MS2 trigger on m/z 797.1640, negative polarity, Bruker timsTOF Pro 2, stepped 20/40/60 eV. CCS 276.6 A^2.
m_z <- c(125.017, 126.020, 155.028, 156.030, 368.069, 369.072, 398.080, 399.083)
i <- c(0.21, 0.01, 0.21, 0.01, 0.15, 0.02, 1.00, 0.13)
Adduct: [2M-H]-
Neutral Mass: 399.0864
Formula: C17H16F3N3O3S
Precursor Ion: C34H31F6N6O6S2-
Fragments: 155.028 C6H7N2OS-; 125.017 C5H5N2S-
Smiles: O=C(Nc1nc2c(s1)COCC2)NC1(c2cccc(OC(F)(F)F)c2)CC1
